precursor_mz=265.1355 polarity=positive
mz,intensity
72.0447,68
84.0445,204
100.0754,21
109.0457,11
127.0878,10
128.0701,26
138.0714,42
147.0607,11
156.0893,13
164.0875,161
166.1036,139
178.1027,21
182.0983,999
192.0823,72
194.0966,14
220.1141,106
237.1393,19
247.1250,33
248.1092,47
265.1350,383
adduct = [M+H]+
formula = C14H17FN2O2
precursor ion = C14H18FN2O2+
fragments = 220.1141 C13H15FNO+; 182.0983 C10H13FNO+; 166.1036 C10H13FN+; 164.0875 C10H11FN+; 84.0445 C4H6NO+
smiles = NC1(C(=O)N2CCOC(c3ccccc3F)C2)CC1
instrument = Bruker timsTOF Pro 2
collision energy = 20 eV
ccs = 157.6
